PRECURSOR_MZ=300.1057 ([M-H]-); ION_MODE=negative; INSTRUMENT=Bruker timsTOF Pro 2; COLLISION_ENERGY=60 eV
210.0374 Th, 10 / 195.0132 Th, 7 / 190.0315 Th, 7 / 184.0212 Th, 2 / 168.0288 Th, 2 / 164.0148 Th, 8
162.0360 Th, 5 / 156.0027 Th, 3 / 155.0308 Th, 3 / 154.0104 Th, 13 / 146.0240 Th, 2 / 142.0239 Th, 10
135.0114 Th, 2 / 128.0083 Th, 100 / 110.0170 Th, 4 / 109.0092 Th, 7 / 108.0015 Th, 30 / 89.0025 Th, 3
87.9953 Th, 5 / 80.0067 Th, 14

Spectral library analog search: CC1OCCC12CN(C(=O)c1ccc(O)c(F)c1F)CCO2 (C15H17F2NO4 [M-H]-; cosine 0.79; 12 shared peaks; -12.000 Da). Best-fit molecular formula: C14H17F2NO4. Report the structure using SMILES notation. COCCC1COCCN1C(=O)c1ccc(O)c(F)c1F. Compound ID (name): 2,3-difluoro-4-[3-(2-methoxyethyl)morpholine-4-carbonyl]phenol.
